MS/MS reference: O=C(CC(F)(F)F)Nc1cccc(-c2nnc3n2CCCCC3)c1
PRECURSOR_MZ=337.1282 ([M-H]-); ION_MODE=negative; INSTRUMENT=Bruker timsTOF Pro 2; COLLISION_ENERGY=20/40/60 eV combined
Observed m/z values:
TALL (over 30%): [337.127, 253.110]
MEDIUM (5 to 30%): [198.055, 225.115, 223.098, 273.116, 211.063]
CCS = 188.4
